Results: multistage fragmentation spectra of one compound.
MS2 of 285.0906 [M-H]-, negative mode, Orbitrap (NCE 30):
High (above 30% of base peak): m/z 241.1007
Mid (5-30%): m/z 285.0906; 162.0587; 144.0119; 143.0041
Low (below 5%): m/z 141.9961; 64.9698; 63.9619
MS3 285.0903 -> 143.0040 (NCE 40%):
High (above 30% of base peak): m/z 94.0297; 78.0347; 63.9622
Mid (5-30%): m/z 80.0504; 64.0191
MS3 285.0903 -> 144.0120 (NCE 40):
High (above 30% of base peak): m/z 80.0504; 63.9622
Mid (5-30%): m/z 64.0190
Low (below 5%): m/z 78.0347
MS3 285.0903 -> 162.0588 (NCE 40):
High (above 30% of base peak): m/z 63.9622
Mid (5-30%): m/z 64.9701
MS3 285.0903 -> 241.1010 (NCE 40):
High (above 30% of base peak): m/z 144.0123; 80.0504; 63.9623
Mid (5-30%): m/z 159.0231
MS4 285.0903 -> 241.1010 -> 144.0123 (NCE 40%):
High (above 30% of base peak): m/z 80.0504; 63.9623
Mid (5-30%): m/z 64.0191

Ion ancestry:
C12H17N2O4S- -(C7H12NO2)-> C5H5NO2S-
C12H17N2O4S- -(C7H11NO2)-> C5H6NO2S-
C12H17N2O4S- -(C6H5NO2)-> C6H12NO2S-
C12H17N2O4S- -(CO2)-> C11H17N2O2S- -(C6H11N)-> C5H6NO2S-
Empirical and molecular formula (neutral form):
C12H18N2O4S
Candidate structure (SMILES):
CC1CCCN(S(=O)(=O)c2cc(C(=O)O)n(C)c2)C1
Which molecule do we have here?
1-METHYL-4-[(3-METHYLPIPERIDIN-1-YL)SULFONYL]-1H-PYRROLE-2-CARBOXYLIC ACID
